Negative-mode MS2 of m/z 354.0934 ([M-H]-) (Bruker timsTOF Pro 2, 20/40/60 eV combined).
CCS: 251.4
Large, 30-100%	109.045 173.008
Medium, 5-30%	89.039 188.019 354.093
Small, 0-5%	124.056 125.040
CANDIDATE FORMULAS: C15H18FN3O4S (+1.3 ppm), C19H10FN7 (+7.1 ppm), C15H19ClFN5S (-7.6 ppm); 92 CHNOPSFCl formulas within 10 ppm
FORMULA: C15H18FN3O4S
RDBE: 8
SMILES: Cc1cc(F)cc(S(=O)(=O)NC(C(=O)O)c2c(C)nn(C)c2C)c1
